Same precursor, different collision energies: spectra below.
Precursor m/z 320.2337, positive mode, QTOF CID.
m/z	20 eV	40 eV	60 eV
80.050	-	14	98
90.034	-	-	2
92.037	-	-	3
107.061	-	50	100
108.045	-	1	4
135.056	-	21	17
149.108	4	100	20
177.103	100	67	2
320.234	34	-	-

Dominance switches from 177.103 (C10H13N2O+) to 107.061 (C6H7N2+) across the collision energy range.
adduct	[M+H]+
fragments	177.103 C10H13N2O+, 149.108 C9H13N2+, 135.056 C7H7N2O+, 107.061 C6H7N2+, 80.050 C5H6N+
formula	C18H29N3O2
smiles	CC1(C)CCCC(CNC(=O)c2cnn(CCC)c2C2CC2)O1
name	5-cyclopropyl-N-[(6,6-dimethyloxan-2-yl)methyl]-1-propyl-1H-pyrazole-4-carboxamide
